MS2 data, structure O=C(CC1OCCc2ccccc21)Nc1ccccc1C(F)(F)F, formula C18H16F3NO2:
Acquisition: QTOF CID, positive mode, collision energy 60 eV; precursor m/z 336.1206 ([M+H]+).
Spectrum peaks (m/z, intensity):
strong (>30%): 79.054 [C6H7+] 105.070 [C8H9+] 133.065 [C9H9O+]
medium (5-30%): 77.039 [C6H5+] 91.054 [C7H7+] 103.054 [C8H7+] 115.055 [C9H7+]
weak (<5%): 168.025 [C8H4F2NO+]
Collision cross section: 169.0
